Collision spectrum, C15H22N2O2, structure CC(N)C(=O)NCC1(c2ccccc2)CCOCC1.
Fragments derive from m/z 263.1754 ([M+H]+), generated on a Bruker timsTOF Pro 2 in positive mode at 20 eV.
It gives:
89.071 / 4% = C3H9N2O+
91.054 / 4% = C7H7+
129.070 / 32% = C10H9+
131.086 / 5% = C10H11+
157.102 / 36% = C12H13+
175.112 / 21% = C12H15O+
192.139 / 100% = C12H18NO+
218.154 / 3% = C14H20NO+
263.176 / 67% = C15H23N2O2+
